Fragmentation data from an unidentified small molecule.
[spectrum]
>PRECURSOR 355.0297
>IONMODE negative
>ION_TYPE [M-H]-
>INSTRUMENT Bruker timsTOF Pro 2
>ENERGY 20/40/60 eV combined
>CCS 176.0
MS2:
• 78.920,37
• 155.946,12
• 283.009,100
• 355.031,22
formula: C14H17BrN2O4
smiles: O=C(O)CCN(CC1CCCO1)C(=O)c1cncc(Br)c1
